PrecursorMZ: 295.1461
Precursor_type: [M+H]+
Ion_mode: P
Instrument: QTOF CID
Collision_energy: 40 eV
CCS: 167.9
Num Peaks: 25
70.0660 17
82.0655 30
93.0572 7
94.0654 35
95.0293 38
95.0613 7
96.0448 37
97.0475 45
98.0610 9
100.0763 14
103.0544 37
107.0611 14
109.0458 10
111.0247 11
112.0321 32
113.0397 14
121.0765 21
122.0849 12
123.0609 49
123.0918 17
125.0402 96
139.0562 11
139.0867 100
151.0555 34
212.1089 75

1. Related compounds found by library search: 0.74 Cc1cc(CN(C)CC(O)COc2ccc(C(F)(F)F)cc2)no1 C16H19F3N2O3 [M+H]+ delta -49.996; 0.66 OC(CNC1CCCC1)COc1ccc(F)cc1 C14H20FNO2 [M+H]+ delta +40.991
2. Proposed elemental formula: C15H19FN2O3
3. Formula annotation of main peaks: 212.1089 C11H15FNO2+, 139.0867 C7H11N2O+, 125.0402 C7H6FO+
4. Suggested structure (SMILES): Cc1cc(CN(C)CC(O)COc2ccc(F)cc2)no1
